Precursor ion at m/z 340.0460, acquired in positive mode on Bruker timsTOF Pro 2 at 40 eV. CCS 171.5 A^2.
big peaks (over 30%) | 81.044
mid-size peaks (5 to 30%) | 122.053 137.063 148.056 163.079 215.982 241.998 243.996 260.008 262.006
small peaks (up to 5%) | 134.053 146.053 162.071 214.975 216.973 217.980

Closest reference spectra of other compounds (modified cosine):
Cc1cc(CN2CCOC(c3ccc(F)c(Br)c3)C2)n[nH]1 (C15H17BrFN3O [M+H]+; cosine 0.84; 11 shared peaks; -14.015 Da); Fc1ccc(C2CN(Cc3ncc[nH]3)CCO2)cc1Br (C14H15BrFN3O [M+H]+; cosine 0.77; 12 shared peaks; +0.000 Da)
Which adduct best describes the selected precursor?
[M+H]+
Neutral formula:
C14H15BrFN3O
Annotated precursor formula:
C14H16BrFN3O+
Name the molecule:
2-(3-bromo-4-fluorophenyl)-4-[(1H-imidazol-4-yl)methyl]morpholine
Structure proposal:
C1C(c2ccc(F)c(Br)c2)OCCN1Cc1c[nH]cn1
